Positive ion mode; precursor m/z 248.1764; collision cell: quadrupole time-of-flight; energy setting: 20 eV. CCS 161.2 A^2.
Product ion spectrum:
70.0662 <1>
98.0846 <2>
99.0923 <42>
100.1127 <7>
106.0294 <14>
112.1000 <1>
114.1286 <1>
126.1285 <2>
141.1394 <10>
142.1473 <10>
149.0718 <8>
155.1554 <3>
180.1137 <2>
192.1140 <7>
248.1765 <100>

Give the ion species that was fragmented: [M+H]+. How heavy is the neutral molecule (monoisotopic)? 247.1685. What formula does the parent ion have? C14H22N3O+. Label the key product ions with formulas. 149.0718 C8H9N2O+; 142.1473 C8H18N2+; 141.1394 C8H17N2+; 106.0294 C6H4NO+; 99.0923 C5H11N2+. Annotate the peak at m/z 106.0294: C6H4NO+. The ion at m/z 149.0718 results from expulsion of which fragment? C6H13N. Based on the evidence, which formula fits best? C14H21N3O. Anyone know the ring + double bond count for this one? 6. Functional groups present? tertiary amine, nitrile, piperazine, furan. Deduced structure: CC(C)C1CN(C)CCN1Cc1ccc(C#N)o1.
